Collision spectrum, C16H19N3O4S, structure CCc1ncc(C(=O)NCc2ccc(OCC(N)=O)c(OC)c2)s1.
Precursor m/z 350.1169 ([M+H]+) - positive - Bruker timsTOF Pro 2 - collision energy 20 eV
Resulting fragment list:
- High: 194.0814 [C10H12NO3+]
- Mid: 137.0600 [C8H9O2+] 169.0434 [C7H9N2OS+] 182.0813 [C9H12NO3+]
- Low: 350.1163 [C16H20N3O4S+]
Ion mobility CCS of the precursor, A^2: 172.8
